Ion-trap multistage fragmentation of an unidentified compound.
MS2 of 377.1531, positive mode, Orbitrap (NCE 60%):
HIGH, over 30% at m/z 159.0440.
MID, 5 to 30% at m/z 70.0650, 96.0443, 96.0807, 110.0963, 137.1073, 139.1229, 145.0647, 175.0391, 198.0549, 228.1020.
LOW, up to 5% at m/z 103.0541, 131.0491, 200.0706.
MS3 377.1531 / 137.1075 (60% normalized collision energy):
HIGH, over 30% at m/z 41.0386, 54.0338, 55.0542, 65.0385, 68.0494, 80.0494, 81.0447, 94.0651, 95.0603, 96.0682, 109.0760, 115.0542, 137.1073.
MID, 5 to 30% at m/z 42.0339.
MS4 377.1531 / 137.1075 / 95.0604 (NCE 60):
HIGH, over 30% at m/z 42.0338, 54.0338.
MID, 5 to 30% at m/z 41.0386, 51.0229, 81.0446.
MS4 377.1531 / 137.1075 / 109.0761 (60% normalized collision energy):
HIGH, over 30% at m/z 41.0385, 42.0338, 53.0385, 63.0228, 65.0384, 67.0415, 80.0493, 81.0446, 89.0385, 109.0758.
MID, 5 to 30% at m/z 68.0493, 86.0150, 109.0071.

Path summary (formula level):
C19H25N2O4S+, minus C11H12O4S gives C8H13N2+, minus C3H6 gives C5H7N2+
C19H25N2O4S+, minus C11H12O4S gives C8H13N2+, minus C2H4 gives C6H9N2+
Anyone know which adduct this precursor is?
[M+H]+
What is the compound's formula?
C19H24N2O4S
Top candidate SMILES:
C1CC(N2CCCC2)CN1C(=O)c1oc2ccccc2c1CS(C)(=O)=O
